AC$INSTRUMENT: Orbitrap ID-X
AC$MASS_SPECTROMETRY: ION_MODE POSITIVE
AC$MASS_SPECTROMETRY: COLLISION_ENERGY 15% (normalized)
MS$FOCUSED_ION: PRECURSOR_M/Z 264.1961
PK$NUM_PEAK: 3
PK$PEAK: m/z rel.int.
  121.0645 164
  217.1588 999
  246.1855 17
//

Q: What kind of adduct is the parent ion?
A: [M+H]+
Q: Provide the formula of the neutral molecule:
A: C16H25NO2
Q: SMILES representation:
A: NCCC(O)c1cccc(OCC2CCCCC2)c1
Q: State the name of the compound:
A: Emixustat
